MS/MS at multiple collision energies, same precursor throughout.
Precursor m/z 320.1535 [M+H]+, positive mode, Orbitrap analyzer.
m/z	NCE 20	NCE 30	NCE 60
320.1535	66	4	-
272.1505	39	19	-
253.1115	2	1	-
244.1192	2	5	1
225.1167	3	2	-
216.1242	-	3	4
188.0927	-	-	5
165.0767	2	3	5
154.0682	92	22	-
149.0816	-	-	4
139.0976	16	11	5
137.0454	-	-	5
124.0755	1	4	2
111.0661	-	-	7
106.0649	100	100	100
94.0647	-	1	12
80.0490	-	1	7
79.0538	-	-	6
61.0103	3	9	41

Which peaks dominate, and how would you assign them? 272.1505 C14H18N5O+, 154.0682 C8H12NS+, 139.0976 C6H11N4+, 106.0649 C7H8N+, 94.0647 C6H8N+, 61.0103 C2H5S+
Predicted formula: C15H21N5OS
Structure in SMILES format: c1(C2CCC2)nc(NC(=O)C(CCSC)n2cccc2)n[nH]1
